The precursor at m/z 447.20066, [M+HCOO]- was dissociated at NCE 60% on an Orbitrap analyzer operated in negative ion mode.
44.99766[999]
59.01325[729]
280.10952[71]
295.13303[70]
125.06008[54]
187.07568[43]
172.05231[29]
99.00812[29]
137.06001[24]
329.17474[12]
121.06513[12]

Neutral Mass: 402.2042
Formula: C23H30O6
Fragments: 295.13303 C19H19O3-, 280.10952 C18H16O3-, 125.06008 C7H9O2-, 59.01325 C2H3O2-, 44.99766 CHO2-
Diagnostic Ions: 59.01325 = acetate or sugar cross-ring ion
Class: Pregnane steroids
Np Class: Terpenoids > Steroids > Pregnane steroids
Smiles: CC(=O)OCC(=O)C1(O)CCC2C3CCC4=CC(=O)C=CC4(C)C3C(O)CC21C
Name: prednisolone acetate
Reported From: Rehmannia glutinosa
